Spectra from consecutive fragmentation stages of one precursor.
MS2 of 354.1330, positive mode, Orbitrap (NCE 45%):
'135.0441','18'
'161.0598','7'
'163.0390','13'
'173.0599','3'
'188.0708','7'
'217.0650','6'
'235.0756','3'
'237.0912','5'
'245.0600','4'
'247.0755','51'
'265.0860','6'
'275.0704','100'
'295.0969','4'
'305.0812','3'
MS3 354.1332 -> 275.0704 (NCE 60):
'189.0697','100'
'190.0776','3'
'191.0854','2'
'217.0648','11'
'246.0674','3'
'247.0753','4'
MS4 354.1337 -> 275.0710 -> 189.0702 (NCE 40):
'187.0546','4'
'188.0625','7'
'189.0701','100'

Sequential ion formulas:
C20H20NO5+ -(C2H9NO2)-> C18H11O3+
ADDUCT: [M+H]+
FORMULA: C20H19NO5
CLASS: Benzophenanthridine alkaloids / Hexahydrobenzophenanthridine alkaloids
SMILES: CN1Cc2c(ccc3c2OCO3)C2C(O)Cc3cc4c(cc3C21)OCO4
NAME: Chelidonine
